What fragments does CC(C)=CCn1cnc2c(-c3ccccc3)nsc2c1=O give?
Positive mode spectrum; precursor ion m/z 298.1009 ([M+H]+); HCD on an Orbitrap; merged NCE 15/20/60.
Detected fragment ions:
strong (>30%): 230.038 [C11H8N3OS+]
medium (5-30%): 71.990 187.033 203.027 [C10H7N2OS+]
weak (<5%): 69.070 [C5H9+] 95.049 146.060 160.022 298.100 [C16H16N3OS+]
